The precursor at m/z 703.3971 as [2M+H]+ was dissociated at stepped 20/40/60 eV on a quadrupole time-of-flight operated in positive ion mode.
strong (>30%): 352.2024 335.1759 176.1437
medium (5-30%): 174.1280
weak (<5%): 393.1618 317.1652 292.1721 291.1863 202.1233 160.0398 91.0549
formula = C21H25N3O2
precursor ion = C42H51N6O4+
fragments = 352.2024 C21H26N3O2+, 335.1759 C21H23N2O2+, 176.1437 C12H18N+
smiles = NC(=O)c1cccc(CNC(=O)N2CCCC(Cc3ccccc3)C2)c1
